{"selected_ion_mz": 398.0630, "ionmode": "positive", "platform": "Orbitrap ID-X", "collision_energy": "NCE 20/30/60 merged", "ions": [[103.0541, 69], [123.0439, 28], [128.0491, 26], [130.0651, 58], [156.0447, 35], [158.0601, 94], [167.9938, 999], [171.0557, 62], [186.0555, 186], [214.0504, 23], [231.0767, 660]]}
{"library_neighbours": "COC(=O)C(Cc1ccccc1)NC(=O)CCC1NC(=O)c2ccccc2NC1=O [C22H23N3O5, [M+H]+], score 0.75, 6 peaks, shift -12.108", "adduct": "[M+H]+", "neutral_mass": "397.0555", "candidate_formulas": "C19H15N3O3S2 (+0.6 ppm), C9H19ClF2N5O4PS (+1.3 ppm), C17H12N5O5P (-4.7 ppm); 103 CHNOPSFCl formulas within 5 ppm", "formula": "C19H15N3O3S2", "rdbe": "14", "smiles": "COc1cc(C=C(C#N)C(N)=O)cc(CSc2nc3ccccc3s2)c1O", "name": "Tyrphostin AG 825"}
